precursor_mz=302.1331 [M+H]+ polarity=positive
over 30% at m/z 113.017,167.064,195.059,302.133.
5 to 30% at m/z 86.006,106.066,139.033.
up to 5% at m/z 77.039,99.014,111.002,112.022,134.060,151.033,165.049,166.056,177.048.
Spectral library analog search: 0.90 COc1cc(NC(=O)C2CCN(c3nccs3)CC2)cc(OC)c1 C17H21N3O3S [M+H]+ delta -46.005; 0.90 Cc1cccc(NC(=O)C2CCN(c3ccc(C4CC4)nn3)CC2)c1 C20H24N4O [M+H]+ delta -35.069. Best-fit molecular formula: C16H19N3OS. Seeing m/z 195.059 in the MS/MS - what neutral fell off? C7H9N. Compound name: N-methyl-N-phenyl-1-(1,3-thiazol-2-yl)piperidine-4-carboxamide. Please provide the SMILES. CN(C(=O)C1CCN(c2nccs2)CC1)c1ccccc1. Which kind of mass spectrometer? Bruker timsTOF Pro 2. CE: 20/40/60 eV combined. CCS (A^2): 171.6.
